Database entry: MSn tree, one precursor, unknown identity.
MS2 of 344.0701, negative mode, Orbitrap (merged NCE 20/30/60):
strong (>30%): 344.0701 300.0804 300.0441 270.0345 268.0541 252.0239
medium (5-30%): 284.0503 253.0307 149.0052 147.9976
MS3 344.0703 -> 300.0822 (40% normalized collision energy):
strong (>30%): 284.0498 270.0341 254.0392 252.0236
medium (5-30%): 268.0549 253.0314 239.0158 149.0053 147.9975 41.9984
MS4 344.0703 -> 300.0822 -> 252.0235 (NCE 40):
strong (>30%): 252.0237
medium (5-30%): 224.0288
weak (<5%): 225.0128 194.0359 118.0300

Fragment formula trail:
C16H14N3O4S- -(CO2)-> C15H14N3O2S- -(C2H8O)-> C13H6N3OS-
1. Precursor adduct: [M-H]-
2. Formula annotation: C16H15N3O4S
3. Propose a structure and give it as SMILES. COc1ccc(CNc2ncnc3c(C(=O)O)csc23)c(OC)c1
